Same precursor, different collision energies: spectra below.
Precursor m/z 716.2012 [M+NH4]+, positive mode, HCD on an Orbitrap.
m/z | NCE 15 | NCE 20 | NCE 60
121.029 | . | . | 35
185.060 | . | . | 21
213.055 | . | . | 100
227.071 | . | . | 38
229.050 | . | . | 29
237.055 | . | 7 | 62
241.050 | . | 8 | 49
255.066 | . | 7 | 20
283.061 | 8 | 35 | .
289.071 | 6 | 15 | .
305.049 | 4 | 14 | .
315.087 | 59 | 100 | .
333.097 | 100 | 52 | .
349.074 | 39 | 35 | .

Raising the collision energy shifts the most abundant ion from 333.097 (C17H17O7+) to 213.055 (C13H9O3+).
{"formula": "C34H34O14S", "smiles": "COC(=O)CC1CC2(SC34CC(CC(=O)OC)OC(C)C3(O)C(=O)c3c(O)cccc3C4=O)C(=O)c3cccc(O)c3C(=O)C2(O)C(C)O1", "name": "(-)-BE-52440A"}
